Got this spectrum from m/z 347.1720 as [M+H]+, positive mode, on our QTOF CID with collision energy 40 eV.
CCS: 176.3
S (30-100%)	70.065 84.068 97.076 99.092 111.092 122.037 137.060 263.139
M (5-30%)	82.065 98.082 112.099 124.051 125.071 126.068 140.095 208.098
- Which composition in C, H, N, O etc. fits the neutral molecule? C17H22N4O4
- How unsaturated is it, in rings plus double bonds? 9
- Detected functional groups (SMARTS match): amide, methoxy, tertiary amine, benzene ring, piperazine
- Please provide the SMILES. COc1ccccc1OCC(=O)N1CCN(Cc2noc(C)n2)CC1
